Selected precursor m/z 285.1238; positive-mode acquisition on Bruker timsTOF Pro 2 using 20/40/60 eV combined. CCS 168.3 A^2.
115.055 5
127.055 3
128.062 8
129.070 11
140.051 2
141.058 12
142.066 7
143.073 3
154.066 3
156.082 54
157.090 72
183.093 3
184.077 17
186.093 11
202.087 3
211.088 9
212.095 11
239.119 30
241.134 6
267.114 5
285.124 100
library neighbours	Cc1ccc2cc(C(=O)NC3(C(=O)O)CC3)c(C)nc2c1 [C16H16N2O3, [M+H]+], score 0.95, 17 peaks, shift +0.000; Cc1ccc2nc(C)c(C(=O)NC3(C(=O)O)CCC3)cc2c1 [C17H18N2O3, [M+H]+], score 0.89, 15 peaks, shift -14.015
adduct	[M+H]+
candidate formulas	C16H16N2O3 (+1.5 ppm), C13H20ClF3O (+3.7 ppm), C8H21ClN6OS (-7.3 ppm), C11H22F2N2S2 (-9.6 ppm); 32 CHNOPSFCl formulas within 10 ppm
formula	C16H16N2O3
precursor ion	C16H17N2O3+
smiles	Cc1ccc2nc(C)c(C(=O)NC3(C(=O)O)CC3)cc2c1
